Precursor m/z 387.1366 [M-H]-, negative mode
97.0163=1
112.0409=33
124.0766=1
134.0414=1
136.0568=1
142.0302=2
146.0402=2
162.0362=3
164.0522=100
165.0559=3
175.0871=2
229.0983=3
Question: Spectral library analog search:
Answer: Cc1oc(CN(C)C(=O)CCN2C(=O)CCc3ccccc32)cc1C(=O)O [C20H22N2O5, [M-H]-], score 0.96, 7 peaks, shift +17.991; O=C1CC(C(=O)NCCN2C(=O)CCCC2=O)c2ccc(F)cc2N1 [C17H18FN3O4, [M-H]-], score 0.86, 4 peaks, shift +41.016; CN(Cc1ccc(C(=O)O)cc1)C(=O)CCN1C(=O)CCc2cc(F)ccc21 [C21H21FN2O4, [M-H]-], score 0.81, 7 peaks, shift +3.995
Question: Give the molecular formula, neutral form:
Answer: C20H21FN2O5
Question: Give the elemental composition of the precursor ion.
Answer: C20H20FN2O5-
Question: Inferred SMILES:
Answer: Cc1oc(CN(C)C(=O)CCN2C(=O)CCc3cc(F)ccc32)cc1C(=O)O
Question: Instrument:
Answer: Bruker timsTOF Pro 2
Question: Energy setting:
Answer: 40 eV
Question: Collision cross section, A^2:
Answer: 186.0
